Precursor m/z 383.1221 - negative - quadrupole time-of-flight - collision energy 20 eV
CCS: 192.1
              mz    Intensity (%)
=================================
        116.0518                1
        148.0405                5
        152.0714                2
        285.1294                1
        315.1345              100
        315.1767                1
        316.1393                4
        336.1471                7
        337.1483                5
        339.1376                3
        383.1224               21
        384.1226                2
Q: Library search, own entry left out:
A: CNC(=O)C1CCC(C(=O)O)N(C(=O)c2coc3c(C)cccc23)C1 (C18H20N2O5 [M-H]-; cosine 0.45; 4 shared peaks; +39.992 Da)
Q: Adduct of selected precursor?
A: [M-H]-
Q: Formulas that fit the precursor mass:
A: C13H23ClF2N6OS (-4.4 ppm), C15H19F2N6O2P (+4.8 ppm), C14H24O12 (+6.8 ppm), C20H20N2O6 (-7.2 ppm), C16H17ClN10 (-8.4 ppm); 133 CHNOPSFCl formulas within 10 ppm
Q: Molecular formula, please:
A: C20H20N2O6
Q: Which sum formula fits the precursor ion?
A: C20H19N2O6-
Q: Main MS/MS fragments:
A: 315.1345 C17H19N2O4-, 148.0405 C8H6NO2-
Q: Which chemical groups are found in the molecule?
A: carboxylic acid; amide; lactam; methoxy; benzene ring
Q: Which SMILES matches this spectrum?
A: COc1ccc(CNC(=O)CCN2C(=O)COc3ccccc32)cc1C(=O)O
Q: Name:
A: 2-methoxy-5-{[3-(3-oxo-3,4-dihydro-2H-1,4-benzoxazin-4-yl)propanamido]methyl}benzoic acid
